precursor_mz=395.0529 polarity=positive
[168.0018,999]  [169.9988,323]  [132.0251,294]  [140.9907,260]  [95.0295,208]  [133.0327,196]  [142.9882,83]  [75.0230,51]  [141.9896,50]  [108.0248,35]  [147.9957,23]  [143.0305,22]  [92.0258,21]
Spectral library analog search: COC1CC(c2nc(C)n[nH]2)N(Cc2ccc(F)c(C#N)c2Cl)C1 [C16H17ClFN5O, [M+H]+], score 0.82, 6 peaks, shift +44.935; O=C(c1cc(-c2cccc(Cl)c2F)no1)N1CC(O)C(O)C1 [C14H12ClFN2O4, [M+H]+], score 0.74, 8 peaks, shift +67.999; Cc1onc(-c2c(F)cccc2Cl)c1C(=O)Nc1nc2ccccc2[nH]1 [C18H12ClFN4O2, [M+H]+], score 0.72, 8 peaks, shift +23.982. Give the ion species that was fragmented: [M+H]+. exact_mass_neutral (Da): 394.0444. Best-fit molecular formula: C17H10ClF3N4O2. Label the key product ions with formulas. 95.0295 C6H4F+; 75.0230 C6H3+. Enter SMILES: N#Cc1c(F)ccc(CNc2nnc(-c3cccc(OC(F)F)c3)o2)c1Cl. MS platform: Bruker timsTOF Pro 2. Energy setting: 60 eV. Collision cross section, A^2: 192.4.
